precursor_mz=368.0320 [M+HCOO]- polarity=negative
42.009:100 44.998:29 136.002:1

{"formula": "C13H11Cl2N5O", "smiles": "Cn1nnnc1NCc1ccc(-c2ccc(Cl)cc2Cl)o1", "instrument": "Orbitrap ID-X", "collision_energy": "NCE 60%"}
